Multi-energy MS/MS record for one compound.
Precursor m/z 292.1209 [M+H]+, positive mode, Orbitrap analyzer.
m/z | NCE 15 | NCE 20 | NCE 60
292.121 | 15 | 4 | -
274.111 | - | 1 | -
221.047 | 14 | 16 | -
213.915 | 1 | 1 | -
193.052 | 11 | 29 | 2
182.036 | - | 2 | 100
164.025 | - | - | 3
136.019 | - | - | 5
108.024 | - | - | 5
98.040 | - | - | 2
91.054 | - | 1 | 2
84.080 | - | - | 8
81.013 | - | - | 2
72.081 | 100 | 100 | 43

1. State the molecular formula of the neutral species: C13H14FN5O2
2. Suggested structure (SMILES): O=C(NCC(=O)N1CCCC1)c1cc(F)cc2n[nH]nc12
